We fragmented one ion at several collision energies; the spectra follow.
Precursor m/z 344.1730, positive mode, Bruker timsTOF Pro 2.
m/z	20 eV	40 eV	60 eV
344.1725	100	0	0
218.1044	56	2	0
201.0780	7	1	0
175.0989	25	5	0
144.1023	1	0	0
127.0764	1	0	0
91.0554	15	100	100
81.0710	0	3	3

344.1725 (C17H22N5O3+) dominates at low energy and 91.0554 (C7H7+) at high energy.
ADDUCT: [M+H]+
FRAGMENTS: 218.1044 C10H12N5O+; 175.0989 C9H11N4+; 91.0554 C7H7+
FORMULA: C17H21N5O3
SMILES: O=C(Nc1ncn(Cc2ccccc2)n1)NC1CCC(C(=O)O)CC1
